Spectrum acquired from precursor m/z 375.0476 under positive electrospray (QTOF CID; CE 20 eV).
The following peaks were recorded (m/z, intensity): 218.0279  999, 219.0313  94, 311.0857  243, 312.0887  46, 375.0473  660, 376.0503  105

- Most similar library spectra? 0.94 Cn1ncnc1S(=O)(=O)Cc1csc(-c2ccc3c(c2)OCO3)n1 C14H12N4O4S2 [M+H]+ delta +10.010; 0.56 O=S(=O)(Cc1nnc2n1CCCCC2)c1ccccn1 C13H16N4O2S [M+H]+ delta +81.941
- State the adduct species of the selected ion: [M+H]+
- Possible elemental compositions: C9H7F5N6O5 (+1.4 ppm), C17H14N2O4S2 (+2.2 ppm), C17H6F4N4O2 (-6.3 ppm), C8H17F3N2O7S2 (-7.0 ppm), C10H6ClF3N10O (+9.8 ppm); 195 CHNOPSFCl formulas within 10 ppm
- Composition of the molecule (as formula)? C17H14N2O4S2
- Structure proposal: c1nc(S(=O)(=O)Cc2csc(-c3cccc(C(=O)O)c3)n2)ccc1C
